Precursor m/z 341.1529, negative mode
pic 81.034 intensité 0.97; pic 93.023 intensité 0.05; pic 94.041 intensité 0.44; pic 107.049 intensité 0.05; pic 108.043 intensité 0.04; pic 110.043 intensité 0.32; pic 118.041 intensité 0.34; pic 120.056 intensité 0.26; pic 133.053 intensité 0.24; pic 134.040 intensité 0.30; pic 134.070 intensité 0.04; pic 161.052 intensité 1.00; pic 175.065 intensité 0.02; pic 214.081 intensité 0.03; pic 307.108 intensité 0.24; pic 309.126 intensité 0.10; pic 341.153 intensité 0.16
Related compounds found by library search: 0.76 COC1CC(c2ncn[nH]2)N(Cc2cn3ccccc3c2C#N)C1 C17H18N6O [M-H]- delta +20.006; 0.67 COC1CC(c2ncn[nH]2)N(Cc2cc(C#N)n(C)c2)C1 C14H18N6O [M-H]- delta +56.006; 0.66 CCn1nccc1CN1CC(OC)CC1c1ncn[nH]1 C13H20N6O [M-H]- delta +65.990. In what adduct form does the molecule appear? [M-H]-. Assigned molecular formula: C17H19FN6O. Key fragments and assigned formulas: 161.052 C9H6FN2-, 120.056 C6H6N3-, 118.041 C6H4N3-, 94.041 C4H4N3-, 81.034 C5H5O-. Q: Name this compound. 5-[(2S,4R)-1-{[1-(4-fluorophenyl)-1H-pyrazol-3-yl]methyl}-4-methoxypyrrolidin-2-yl]-1H-1,2,4-triazole. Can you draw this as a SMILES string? COC1CC(c2ncn[nH]2)N(Cc2ccn(-c3ccc(F)cc3)n2)C1. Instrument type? Bruker timsTOF Pro 2. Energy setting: 40 eV. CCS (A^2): 189.2.
